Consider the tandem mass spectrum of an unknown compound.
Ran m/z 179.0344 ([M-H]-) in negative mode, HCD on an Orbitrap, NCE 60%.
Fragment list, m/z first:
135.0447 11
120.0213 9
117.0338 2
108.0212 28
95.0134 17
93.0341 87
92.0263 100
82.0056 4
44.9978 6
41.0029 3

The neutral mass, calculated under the [M-H]- assumption, is 179.0344 + 1.0073 = 180.0417 Da.
The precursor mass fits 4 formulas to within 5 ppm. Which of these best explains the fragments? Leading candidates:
C4H9ClN4O2 +1.5 ppm, 8%
C7H10F2OS -2.0 ppm, 71%
C9H8O4 -3.2 ppm, 100%
C10H9FS +4.3 ppm, 0%
Anyone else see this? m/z 108.0212 fits C6H4O2- from C9H8O4 but nothing from C7H10F2OS.
The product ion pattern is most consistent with C9H8O4 (mass error -3.2 ppm, RDBE 6).
Annotated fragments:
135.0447 C8H7O2-, loss of carbon dioxide (CO2)
120.0213 C7H4O2-, loss of C2H3O2
108.0212 C6H4O2-, loss of C3H3O2
93.0341 C6H5O-, loss of C3H2O3
92.0263 C6H4O-, loss of C3H3O3
Substructure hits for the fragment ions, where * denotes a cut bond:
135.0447 *c1cc(C(C)=O)ccc1O
93.0341 *c1ccc(O)c(*)c1
92.0263 *c1ccc(O)c(*)c1
The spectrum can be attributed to 5-Acetylsalicylic acid, C9H8O4, c1(C(C)=O)ccc(O)c(C(=O)O)c1.
Chemical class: Organooxygen compounds / Carbonyl compounds
